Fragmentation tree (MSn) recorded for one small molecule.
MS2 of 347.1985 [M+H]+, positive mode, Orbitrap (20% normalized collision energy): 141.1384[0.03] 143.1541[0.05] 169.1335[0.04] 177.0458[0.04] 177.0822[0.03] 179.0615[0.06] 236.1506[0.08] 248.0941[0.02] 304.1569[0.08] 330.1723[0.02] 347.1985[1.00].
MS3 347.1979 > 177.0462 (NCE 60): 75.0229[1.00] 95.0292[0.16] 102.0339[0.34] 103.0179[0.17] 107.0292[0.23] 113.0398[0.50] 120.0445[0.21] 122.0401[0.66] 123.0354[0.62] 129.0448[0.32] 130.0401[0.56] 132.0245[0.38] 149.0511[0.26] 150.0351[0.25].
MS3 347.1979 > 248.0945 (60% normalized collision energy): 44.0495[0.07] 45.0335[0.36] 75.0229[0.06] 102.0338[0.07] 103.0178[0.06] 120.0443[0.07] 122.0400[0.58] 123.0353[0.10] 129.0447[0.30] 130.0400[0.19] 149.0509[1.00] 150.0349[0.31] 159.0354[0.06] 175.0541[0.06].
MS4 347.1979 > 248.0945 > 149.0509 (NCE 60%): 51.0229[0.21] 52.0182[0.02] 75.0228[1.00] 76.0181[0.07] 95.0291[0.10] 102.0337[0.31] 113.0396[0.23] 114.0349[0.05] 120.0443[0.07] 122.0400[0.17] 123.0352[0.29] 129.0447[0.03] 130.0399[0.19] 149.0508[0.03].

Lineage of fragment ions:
C17H24FN6O+ -(C6H13N)-> C11H11FN5O+
So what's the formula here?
C17H23FN6O
Putative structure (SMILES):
CC(C)CN1CCN(C(=O)c2n[nH]nc2Nc2ccccc2F)CC1
Annotated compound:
{5-[(2-fluorophenyl)amino]-1H-1,2,3-triazol-4-yl}[4-(2-methylpropyl)piperazin-1-yl]methanone
